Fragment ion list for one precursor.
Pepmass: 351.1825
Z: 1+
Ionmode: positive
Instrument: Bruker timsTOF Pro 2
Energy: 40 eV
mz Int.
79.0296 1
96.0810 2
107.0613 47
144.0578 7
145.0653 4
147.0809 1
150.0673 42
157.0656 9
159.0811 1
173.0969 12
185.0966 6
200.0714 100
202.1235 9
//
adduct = [M+H]+
formula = C20H22N4O2
smiles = O=C(NCCc1cnccn1)N1CCC2(C=Cc3ccccc3O2)CC1
